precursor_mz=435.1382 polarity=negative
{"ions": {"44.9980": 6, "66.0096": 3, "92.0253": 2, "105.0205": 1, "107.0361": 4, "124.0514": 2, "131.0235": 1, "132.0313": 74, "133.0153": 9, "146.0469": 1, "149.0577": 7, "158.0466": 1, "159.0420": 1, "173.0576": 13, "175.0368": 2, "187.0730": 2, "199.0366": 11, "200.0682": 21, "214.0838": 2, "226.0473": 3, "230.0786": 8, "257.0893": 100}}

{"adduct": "[M+HCOO]-", "neutral_mass": "390.1400", "candidate_formulas": "C15H18N8O5 (0.0 ppm), C12H27N2O10P (-0.9 ppm), C10H21F3N8O3S (-2.4 ppm); 67 CHNOPSFCl formulas within 5 ppm", "formula": "C15H18N8O5", "precursor_ion": "C16H19N8O7-", "class": "Nucleosides, nucleotides, and analogues > Purine nucleosides", "name": "Regadenoson", "smiles": "c1nn(-c2nc(N)c3ncn(C4OC(CO)C(O)C4O)c3n2)cc1C(=O)NC", "instrument": "Orbitrap ID-X", "collision_energy": "NCE 60"}
